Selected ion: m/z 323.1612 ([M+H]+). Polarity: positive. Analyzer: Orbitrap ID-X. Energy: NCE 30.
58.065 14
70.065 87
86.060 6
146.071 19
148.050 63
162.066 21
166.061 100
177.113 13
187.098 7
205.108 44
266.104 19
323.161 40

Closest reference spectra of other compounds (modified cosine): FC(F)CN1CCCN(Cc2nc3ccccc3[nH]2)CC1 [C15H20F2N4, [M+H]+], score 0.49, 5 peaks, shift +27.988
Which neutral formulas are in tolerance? C17H18N6O (-0.9 ppm), C14H27O6P (-1.9 ppm), C22H20F2 (+1.9 ppm), C14H19FN6O2 (-4.4 ppm); 18 CHNOPSFCl formulas within 5 ppm
Which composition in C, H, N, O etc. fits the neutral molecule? C17H18N6O
Can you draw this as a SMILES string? CN1CCN(c2ncncc2-c2nc(-c3ccccc3)no2)CC1
